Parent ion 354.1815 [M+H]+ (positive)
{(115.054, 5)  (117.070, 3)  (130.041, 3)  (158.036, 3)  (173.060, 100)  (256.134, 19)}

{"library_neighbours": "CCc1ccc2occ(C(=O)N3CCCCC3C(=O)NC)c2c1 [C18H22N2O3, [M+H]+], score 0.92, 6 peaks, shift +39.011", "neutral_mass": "353.1739", "candidate_formulas": "C20H23N3O3 (+0.8 ppm), C13H29ClN5O2P (-1.5 ppm), C10H24FN9O2S (-4.4 ppm), C19H28ClNO3 (-4.4 ppm); 23 CHNOPSFCl formulas within 5 ppm", "formula": "C20H23N3O3", "smiles": "CCc1ccc2occ(C(=O)N3CCCCC3c3noc(CC)n3)c2c1", "instrument": "Orbitrap ID-X", "collision_energy": "merged NCE 20/30/60"}
